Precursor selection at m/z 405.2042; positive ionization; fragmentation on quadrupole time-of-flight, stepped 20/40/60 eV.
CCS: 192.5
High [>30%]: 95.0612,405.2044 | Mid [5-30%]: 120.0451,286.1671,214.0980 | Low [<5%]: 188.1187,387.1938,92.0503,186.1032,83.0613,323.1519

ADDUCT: [M+H]+
FORMULA: C22H24N6O2
PRECURSOR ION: C22H25N6O2+
FRAGMENTS: 387.1938 C22H23N6O+; 214.0980 C12H12N3O+; 188.1187 C11H14N3+; 120.0451 C7H6NO+; 95.0612 C5H7N2+
NAME: 4-{[(1-methyl-1H-imidazol-2-yl)methyl]amino}-N-[4-methyl-3-(2-oxoimidazolidin-1-yl)phenyl]benzamide
SMILES: N1(c2cc(NC(=O)c3ccc(NCc4nccn4C)cc3)ccc2C)CCNC1=O
